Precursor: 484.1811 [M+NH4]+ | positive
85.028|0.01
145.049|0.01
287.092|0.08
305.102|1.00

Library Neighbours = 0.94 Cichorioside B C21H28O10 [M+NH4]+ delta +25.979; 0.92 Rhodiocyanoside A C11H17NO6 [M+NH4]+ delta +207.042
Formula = C22H26O11
Rdbe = 10
Class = Phenylpropanoids and polyketides > Coumarins and derivatives > Furanocoumarins
Smiles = CC(C)(OC1OC(CO)C(O)C(O)C1O)C(O)COc1c2ccoc2cc2oc(=O)ccc12
Instrument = Orbitrap ID-X
Collision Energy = NCE 20
